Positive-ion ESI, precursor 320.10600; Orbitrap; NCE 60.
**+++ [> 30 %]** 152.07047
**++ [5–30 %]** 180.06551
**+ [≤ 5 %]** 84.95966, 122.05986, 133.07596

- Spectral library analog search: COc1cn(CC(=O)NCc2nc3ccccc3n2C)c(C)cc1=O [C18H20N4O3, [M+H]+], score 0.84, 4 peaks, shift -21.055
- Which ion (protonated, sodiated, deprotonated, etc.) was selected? [M+H]+
- Formulas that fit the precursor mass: C13H19FNO5P (+0.7 ppm), C15H17N3O3S (-1.1 ppm), C7H19ClFN7O2S (-2.0 ppm), C15H14F5NO (-2.6 ppm), C11H20ClF2NO5 (-3.4 ppm); 30 CHNOPSFCl formulas within 5 ppm
- Composition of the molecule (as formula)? C15H17N3O3S
- Major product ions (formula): 180.06551 C9H10NO3+, 152.07047 C8H10NO2+, 122.05986 C7H8NO+
- Substructures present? amide; methoxy; pyridine; thiazole
- Please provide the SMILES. COc1cn(CC(=O)Nc2nc3c(s2)CCC3)c(C)cc1=O
